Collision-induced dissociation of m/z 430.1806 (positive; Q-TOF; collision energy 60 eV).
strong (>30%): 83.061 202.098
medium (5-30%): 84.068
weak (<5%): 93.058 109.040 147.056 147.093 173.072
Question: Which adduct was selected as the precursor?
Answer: [M+H]+
Question: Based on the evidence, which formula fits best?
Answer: C22H27N3O4S
Question: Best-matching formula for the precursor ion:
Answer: C22H28N3O4S+
Question: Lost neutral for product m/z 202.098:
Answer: C11H16O3S
Question: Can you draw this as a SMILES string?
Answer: COc1cc(C)c(C(C)C)cc1S(=O)(=O)Nc1c(C)n(C)n(-c2ccccc2)c1=O
